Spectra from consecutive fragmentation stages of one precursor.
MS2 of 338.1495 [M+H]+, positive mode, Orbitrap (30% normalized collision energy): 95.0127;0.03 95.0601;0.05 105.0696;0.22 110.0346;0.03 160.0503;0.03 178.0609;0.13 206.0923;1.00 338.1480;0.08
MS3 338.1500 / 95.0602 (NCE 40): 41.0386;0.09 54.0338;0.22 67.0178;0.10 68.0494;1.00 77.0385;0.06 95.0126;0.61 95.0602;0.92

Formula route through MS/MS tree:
C19H20N3O3+, minus C14H13NO3 gives C5H7N2+
FORMULA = C19H19N3O3
SMILES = Cc1ccccc1CC(=O)N1CCC(c2noc(-c3ccco3)n2)C1
